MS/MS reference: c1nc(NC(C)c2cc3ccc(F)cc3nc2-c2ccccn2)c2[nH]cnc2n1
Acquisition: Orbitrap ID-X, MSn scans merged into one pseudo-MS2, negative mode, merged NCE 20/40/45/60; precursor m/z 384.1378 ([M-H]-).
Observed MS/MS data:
- Strong: 132.031 [C5H2N5-], 133.039 [C5H3N5-], 384.136 [C21H15FN7-]
- Medium: 66.010, 79.017, 92.025, 106.028, 107.036, 117.021 [C5HN4-], 134.047 [C5H4N5-], 160.063 [C7H6N5-]
- Weak: 64.007, 65.014, 90.010
